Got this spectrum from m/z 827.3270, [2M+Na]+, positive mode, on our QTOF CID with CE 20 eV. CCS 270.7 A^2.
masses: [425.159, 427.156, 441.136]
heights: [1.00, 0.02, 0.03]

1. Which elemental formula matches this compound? C23H22N4O3
2. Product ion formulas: 425.159 C23H22N4NaO3+
3. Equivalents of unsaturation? 15
